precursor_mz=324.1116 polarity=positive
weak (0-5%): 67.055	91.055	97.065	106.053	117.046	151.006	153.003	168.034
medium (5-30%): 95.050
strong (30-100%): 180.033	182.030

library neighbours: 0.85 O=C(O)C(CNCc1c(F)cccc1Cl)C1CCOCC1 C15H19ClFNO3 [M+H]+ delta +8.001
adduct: [M+H]+
neutral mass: 323.1037
formula: C15H18ClN3O3
fragments: 180.033 C8H7ClN3+, 151.006 C7H4ClN2+, 95.050 C6H7O+
smiles: Cc1nc(NCC(C(=O)O)C2CCOCC2)c(Cl)cc1C#N
instrument: Bruker timsTOF Pro 2
collision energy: 40 eV
ccs: 176.6
